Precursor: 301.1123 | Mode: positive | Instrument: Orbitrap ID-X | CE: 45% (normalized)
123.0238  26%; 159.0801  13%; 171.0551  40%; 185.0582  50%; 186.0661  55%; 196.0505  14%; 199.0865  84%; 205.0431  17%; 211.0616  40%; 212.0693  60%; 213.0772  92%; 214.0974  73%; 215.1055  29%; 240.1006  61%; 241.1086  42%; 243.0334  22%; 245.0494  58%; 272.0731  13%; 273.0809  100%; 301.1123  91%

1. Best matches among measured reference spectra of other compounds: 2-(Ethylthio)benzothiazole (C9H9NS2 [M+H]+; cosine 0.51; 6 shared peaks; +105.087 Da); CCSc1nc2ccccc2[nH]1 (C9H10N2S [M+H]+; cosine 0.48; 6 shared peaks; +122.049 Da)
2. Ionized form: [M+H]+
3. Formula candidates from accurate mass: C15H16N4OS (+1.8 ppm), C14H21ClN2OS (-4.3 ppm), C11H24O5S2 (-5.0 ppm); 20 CHNOPSFCl formulas within 5 ppm
4. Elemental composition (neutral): C15H16N4OS
5. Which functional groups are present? thioether, benzene ring
6. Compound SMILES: CCOc1ccc(-c2ccc3nnc(SCC)n3n2)cc1
